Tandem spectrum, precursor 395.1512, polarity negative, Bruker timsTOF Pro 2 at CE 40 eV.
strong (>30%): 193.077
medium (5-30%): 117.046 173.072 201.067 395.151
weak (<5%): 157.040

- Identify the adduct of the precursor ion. [M-H]-
- Formulas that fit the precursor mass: C24H20N4O2 (-0.4 ppm), C15H28F4O5S (-2.2 ppm), C15H29ClN4O4S (-3.4 ppm), C14H29ClF3N2O3P (+7.2 ppm); 125 CHNOPSFCl formulas within 10 ppm
- Which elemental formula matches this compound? C24H20N4O2
- Peak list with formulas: 201.067 C11H9N2O2-; 193.077 C13H9N2-; 117.046 C7H5N2-
- What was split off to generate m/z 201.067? C13H10N2
- SMILES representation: c1ccc(NC(=O)c2ccc(-n3cnc4ccccc43)cc2)cc1N1CCCC1=O
